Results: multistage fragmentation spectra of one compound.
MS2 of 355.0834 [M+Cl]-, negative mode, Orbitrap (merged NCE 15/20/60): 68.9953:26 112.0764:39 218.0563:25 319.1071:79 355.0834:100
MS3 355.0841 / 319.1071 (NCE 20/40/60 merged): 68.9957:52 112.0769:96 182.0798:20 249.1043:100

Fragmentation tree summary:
C14H16ClF4N2O2-, minus ClH gives C14H15F4N2O2-
Q: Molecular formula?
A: C14H16F4N2O2
Q: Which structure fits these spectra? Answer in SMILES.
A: O=C(Nc1cccc(F)c1)N1CCC(C(O)C(F)(F)F)CC1
